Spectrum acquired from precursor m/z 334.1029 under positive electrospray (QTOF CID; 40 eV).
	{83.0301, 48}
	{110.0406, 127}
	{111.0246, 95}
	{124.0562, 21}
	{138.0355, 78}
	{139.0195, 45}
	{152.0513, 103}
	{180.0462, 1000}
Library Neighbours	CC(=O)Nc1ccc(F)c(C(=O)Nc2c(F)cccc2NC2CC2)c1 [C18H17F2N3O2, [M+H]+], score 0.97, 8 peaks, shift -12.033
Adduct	[M+H]+
Formula	C16H16FN3O2S
Groups	amide; benzene ring; thiazole; aryl fluoride
Smiles	CC(=O)Nc1ccc(F)c(C(=O)N(c2nc(C)cs2)C2CC2)c1
Name	N-cyclopropyl-5-acetamido-2-fluoro-N-(4-methyl-1,3-thiazol-2-yl)benzamide
